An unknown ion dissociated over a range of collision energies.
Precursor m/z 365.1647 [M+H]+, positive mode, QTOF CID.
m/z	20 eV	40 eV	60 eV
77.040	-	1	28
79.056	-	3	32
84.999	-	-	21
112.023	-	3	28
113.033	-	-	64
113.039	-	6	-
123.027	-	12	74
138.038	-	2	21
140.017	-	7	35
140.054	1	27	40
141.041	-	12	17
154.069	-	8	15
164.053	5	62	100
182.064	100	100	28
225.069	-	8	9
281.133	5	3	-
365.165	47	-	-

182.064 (C9H12NOS+) rules the low-energy spectrum, and 164.053 (C9H10NS+) rules the high-energy one.
Determine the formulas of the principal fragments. 182.064 C9H12NOS+; 164.053 C9H10NS+; 154.069 C8H12NS+; 140.054 C7H10NS+; 140.017 C6H6NOS+; 138.038 C7H8NS+; 123.027 C7H7S+; 112.023 C5H6NS+. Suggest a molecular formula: C17H24N4O3S. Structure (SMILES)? COC1CC(c2nnc(C)o2)N(C(=O)c2sc(C)nc2CC(C)C)C1.
